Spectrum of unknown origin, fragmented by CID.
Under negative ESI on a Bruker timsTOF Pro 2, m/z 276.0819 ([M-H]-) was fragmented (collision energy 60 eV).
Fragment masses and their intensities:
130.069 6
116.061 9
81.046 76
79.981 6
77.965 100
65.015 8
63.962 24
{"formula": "C13H15N3O2S", "groups": "sulfonamide, benzene ring, pyrazole", "name": "N-(2,3-dihydro-1H-inden-1-yl)-1-methyl-1H-pyrazole-4-sulfonamide", "smiles": "Cn1cc(S(=O)(=O)NC2CCc3ccccc32)cn1"}
